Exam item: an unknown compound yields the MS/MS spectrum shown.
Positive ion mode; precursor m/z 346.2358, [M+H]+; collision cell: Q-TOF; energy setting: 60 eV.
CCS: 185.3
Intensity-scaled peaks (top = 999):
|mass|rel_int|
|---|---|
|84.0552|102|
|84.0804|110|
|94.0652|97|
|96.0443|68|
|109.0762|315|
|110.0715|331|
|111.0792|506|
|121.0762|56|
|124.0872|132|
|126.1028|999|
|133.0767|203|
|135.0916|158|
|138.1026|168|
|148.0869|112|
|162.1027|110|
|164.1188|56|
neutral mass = 345.2277
precursor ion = C17H28N7O+
fragments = 138.1026 C7H12N3+, 133.0767 C8H9N2+, 126.1028 C6H12N3+, 110.0715 C5H8N3+, 109.0762 C6H9N2+
formula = C17H27N7O
rdbe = 8
groups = lactam, secondary amine, pyrazole
smiles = Cc1c(C2C(NCc3nnc(C(C)C)n3C)CC(=O)N2C)cnn1C
